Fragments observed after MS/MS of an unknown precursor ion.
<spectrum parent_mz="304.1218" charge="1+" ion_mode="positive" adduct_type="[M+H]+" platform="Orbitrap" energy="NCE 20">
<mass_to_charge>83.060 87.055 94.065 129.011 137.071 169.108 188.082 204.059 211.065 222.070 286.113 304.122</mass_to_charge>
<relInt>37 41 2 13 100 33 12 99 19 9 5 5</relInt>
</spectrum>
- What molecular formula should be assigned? C14H17N5OS
- Does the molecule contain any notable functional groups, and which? amide, aniline nitrogen, benzene ring, pyrazole
- Which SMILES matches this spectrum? Cc1cnn(CCC(=O)NNC(=S)Nc2ccccc2)c1
